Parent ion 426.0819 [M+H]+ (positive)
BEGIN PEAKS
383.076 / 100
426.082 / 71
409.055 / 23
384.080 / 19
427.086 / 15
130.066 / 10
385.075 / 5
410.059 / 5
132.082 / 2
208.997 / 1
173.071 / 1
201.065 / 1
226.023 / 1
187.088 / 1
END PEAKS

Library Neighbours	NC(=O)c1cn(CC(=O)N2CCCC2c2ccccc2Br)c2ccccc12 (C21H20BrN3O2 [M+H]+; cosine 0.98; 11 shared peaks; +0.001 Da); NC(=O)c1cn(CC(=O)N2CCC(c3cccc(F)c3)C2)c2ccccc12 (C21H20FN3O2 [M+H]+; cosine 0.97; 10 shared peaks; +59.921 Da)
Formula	C21H20BrN3O2
Fragments	409.055 C21H18BrN2O2+; 383.076 C20H20BrN2O+; 130.066 C9H8N+
Neutral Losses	H3N (ammonia) to 409.055; CHNO (isocyanic acid) to 383.076
Diagnostic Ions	130.066 = indolylmethyl (quinolinium)
Smiles	NC(=O)c1cn(CC(=O)N2CCCC2c2cccc(Br)c2)c2ccccc12
Instrument	Bruker timsTOF Pro 2
Collision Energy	20 eV
Ccs	189.8
